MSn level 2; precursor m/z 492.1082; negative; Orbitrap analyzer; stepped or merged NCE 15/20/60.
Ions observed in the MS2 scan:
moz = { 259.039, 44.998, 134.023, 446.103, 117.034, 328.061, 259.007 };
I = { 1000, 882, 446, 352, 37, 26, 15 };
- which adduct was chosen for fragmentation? [M+HCOO]-
- Neutral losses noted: CH2O2 (formic acid from the adduct) to 446.103
- Composition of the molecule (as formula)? C23H18ClN5O3
- Annotated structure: O=C(NCCn1ncc2c(=O)n(Cc3cccc(Cl)c3)cnc21)c1cc2ccccc2o1
